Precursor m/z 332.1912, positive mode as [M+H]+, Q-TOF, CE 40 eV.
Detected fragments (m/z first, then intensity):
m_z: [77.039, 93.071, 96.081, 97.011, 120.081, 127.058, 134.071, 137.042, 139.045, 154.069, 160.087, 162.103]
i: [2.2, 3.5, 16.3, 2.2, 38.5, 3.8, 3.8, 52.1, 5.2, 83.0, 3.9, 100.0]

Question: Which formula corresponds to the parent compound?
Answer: C17H25N5S
Question: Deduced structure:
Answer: CC(C)(C)c1ncc(CNCC2CCCN2c2cccnn2)s1
Question: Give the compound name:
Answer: [(2-tert-butyl-1,3-thiazol-5-yl)methyl]({[1-(pyridazin-3-yl)pyrrolidin-2-yl]methyl})amine
